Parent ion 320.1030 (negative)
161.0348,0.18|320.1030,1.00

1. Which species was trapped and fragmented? [M-H]-
2. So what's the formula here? C18H15N3O3
3. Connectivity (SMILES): Cn1c(=O)cc(C(=O)Nc2ccc(C(N)=O)cc2)c2ccccc21
4. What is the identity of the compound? N-(4-carbamoylphenyl)-1-methyl-2-oxo-1,2-dihydroquinoline-4-carboxamide
5. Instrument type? Orbitrap ID-X
6. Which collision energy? 20% (normalized)
